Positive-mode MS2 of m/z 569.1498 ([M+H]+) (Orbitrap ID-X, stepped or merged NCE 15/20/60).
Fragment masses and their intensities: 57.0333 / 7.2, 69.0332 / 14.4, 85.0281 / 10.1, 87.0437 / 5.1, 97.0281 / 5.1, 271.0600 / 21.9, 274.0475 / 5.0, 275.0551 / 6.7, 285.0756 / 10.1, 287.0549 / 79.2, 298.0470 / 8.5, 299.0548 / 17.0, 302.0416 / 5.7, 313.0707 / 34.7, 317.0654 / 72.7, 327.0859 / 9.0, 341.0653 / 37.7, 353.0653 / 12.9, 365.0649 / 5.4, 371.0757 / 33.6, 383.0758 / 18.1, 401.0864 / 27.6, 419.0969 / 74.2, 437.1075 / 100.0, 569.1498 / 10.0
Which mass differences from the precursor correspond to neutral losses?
C5H8O4 (an anhydropentose) to 437.1075
Top-ranked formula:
C25H28O15
In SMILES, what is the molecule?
COc1cc2c(=O)c3c(O)c(C4OC(CO)C(O)C(O)C4OC4OCC(O)(CO)C4O)c(O)cc3oc2cc1O
What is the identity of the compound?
Polygalaxanthone XI
